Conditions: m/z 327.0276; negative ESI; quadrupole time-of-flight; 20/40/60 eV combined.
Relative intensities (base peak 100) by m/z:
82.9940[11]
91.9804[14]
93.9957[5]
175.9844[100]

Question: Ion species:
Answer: [M-H]-
Question: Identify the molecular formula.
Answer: C13H13FN2O3S2
Question: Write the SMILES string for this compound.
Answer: CNS(=O)(=O)c1csc(C(=O)Nc2ccc(F)c(C)c2)c1
